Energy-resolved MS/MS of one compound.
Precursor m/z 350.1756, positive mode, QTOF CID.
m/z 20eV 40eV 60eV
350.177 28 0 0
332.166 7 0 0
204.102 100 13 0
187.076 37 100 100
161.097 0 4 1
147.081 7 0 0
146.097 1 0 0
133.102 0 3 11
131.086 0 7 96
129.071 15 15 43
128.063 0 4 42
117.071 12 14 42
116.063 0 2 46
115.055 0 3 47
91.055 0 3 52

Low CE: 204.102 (C12H14NO2+) most intense. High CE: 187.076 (C12H11O2+) most intense.
Which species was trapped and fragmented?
[M+H]+
Fragmentation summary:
204.102 C12H14NO2+; 187.076 C12H11O2+; 133.102 C10H13+; 131.086 C10H11+; 129.071 C10H9+; 128.063 C10H8+; 117.071 C9H9+; 116.063 C9H8+
Best-fit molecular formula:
C22H23NO3
Give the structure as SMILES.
Cc1ccc(C)c2c(C)c(C(=O)NC3(CO)Cc4ccccc4C3)oc12
Compound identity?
N-[2-(hydroxymethyl)-2,3-dihydro-1H-inden-2-yl]-3,4,7-trimethyl-1-benzofuran-2-carboxamide
